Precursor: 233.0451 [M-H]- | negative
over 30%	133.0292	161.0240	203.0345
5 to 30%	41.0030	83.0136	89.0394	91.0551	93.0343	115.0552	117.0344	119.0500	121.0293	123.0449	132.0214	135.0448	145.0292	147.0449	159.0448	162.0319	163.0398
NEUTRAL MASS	234.0528
CANDIDATE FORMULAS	C12H10O5 (-1.9 ppm), C8H6F4N4 (-2.1 ppm), C6H11N4O4P (+2.5 ppm), C5H13ClF2N4S (+2.7 ppm), C7H10F4O4 (+3.7 ppm); 8 CHNOPSFCl formulas within 5 ppm
FORMULA	C12H10O5
FRAGMENTS	203.0345 C11H7O4-; 162.0319 C9H6O3-; 161.0240 C9H5O3-; 159.0448 C10H7O2-; 135.0448 C8H7O2-; 133.0292 C8H5O2-; 132.0214 C8H4O2-; 119.0500 C8H7O-
NEUTRAL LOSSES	CH2O (formaldehyde) to 203.0345
CLASS	Coumarins and derivatives / Hydroxycoumarins
GROUPS	ketone; phenol; alcohol; benzene ring
SMILES	CC(=O)c1cc2c(CO)cc(O)cc2oc1=O
NAME	Armillarisin A
INSTRUMENT	Orbitrap ID-X
COLLISION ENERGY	NCE 60
